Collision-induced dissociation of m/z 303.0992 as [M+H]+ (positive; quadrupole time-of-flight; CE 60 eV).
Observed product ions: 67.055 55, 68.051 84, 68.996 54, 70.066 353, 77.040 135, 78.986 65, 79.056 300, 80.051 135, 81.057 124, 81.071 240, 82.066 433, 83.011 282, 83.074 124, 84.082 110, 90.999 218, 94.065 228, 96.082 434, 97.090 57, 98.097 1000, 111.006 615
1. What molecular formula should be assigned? C10H17F3N2O3S
2. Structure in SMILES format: CS(=O)(=O)NCC1CCCN(C(=O)CC(F)(F)F)C1
